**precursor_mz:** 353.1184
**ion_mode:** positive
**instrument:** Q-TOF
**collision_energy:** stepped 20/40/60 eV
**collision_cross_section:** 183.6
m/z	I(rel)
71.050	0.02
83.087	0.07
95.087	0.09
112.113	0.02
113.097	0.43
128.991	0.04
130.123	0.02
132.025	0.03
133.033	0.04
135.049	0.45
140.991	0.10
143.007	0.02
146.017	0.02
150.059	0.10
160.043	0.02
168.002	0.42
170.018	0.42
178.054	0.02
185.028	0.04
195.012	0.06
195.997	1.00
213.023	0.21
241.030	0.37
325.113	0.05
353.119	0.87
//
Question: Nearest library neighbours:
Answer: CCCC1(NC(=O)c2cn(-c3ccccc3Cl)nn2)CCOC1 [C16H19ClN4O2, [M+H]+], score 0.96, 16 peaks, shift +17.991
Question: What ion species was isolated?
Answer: [M+H]+
Question: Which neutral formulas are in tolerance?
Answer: C16H18ClFN4O2 (+2.5 ppm), C9H20F3N4O5P (-3.5 ppm), C13H22Cl2F4N2 (+4.3 ppm), C8H23Cl2FN8S (-4.6 ppm); 101 CHNOPSFCl formulas within 10 ppm
Question: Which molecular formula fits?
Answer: C16H18ClFN4O2
Question: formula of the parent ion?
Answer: C16H19ClFN4O2+
Question: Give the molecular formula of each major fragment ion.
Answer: 241.030 C9H7ClFN4O+, 113.097 C7H13O+, 95.087 C7H11+
Question: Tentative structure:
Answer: CCCC1(NC(=O)c2cn(-c3cccc(Cl)c3F)nn2)CCOC1
